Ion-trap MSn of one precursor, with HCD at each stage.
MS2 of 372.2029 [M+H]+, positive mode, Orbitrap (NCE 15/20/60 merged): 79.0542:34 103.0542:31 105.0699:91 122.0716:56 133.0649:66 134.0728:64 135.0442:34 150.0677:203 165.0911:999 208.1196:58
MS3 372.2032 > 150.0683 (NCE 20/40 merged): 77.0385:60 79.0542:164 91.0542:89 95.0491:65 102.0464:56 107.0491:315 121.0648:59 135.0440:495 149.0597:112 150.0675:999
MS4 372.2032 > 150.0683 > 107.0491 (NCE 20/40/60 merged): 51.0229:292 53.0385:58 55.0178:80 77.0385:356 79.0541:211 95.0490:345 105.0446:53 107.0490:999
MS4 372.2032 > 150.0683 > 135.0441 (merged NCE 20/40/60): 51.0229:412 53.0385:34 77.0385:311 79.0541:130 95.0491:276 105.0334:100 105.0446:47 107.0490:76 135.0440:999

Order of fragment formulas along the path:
C19H26N5O3+ -(C10H16N5O)-> C9H10O2+ -(C2H3O)-> C7H7O+
C19H26N5O3+ -(C10H16N5O)-> C9H10O2+ -(CH3)-> C8H7O2+
1. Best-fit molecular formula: C19H25N5O3
2. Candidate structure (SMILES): COc1ccc(C(C)NC(=O)N2CCN(c3ncccn3)CC2)cc1OC
